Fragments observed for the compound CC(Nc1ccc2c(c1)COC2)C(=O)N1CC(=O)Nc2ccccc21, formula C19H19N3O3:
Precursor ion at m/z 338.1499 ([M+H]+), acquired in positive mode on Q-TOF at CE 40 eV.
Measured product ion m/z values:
Dominant (> 30 %): 162.092 [C10H12NO+] | Intermediate (5–30 %): 117.058 [C8H7N+] 132.081 [C9H10N+] | Minor (≤ 5 %): 105.070 [C8H9+] 134.096 [C9H12N+] 160.076 [C10H10NO+]
Ion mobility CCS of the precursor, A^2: 180.8
